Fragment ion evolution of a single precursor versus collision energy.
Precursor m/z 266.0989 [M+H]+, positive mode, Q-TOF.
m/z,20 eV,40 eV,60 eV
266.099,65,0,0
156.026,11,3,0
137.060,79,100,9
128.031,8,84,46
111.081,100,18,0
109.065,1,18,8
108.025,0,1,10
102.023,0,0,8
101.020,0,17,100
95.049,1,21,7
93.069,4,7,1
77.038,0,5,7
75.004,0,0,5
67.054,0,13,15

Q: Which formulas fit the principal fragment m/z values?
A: 156.026 C7H4F2NO+; 137.060 C8H9O2+; 128.031 C6H4F2N+; 111.081 C7H11O+; 109.065 C7H9O+; 95.049 C6H7O+; 67.054 C5H7+
Q: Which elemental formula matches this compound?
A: C14H13F2NO2
Q: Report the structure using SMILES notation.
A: Cc1oc(C)c(C(=O)Nc2ccc(F)cc2F)c1C
Q: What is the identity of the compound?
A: N-(2,4-difluorophenyl)-2,4,5-trimethylfuran-3-carboxamide
